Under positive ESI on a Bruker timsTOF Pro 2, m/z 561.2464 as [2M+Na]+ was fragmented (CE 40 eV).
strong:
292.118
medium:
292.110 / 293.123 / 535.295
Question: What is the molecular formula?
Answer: C14H15N5O
Question: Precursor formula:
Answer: C28H30N10NaO2+
Question: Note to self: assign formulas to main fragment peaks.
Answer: 292.118 C14H15N5NaO+
